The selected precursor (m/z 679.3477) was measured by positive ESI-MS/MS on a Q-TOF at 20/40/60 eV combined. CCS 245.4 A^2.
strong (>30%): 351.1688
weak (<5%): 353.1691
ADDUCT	[2M+Na]+
FORMULA	C19H24N2O3
FRAGMENTS	351.1688 C19H24N2NaO3+
